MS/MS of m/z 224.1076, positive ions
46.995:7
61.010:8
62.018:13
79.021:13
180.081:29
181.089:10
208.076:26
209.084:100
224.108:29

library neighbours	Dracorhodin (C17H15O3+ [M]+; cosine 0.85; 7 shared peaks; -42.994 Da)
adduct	[M+H-H2O]+
candidate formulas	C10H18F3NS (-1.3 ppm), C9H21Cl2N3 (-1.5 ppm), C6H17FN5O2P (+2.1 ppm), C15H15NO2 (+2.5 ppm); 7 CHNOPSFCl formulas within 5 ppm
formula	C15H15NO2
precursor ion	C15H14NO+
neutral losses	CH3 (a methyl radical) to 209.084
class	Benzenoids > Benzene and substituted derivatives > Benzoic acids and derivatives
groups	carboxylic acid, aniline nitrogen, benzene ring
smiles	C(=O)(O)c1ccccc1Nc1cccc(C)c1C
name	mefenamic acid
instrument	Orbitrap ID-X
collision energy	NCE 60
